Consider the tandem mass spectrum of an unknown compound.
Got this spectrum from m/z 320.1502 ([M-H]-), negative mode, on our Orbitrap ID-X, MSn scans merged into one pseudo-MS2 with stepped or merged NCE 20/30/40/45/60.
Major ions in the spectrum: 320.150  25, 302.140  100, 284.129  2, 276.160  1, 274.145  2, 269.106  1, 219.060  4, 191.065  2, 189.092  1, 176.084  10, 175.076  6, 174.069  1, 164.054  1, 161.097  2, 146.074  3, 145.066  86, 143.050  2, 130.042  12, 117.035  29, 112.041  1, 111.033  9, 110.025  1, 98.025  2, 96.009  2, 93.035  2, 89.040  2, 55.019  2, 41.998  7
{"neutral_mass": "321.1576", "fragments": "302.140 C17H20NO4-, 145.066 C10H9O-, 117.035 C8H5O-", "formula": "C17H23NO5", "rdbe": "7", "smiles": "COc1ccc(C2(CNC(=O)CCC(=O)O)CCOCC2)cc1"}
